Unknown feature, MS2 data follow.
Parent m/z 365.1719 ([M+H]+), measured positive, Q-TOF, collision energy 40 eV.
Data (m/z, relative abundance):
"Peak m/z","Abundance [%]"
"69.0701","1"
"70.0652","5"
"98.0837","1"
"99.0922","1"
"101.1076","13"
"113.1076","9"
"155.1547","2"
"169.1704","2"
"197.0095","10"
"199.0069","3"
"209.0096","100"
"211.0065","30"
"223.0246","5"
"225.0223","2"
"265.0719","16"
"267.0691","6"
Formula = C16H24ClF3N4
Smiles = CC(C)C(CNc1ncc(C(F)(F)F)cc1Cl)N1CCN(C)CC1
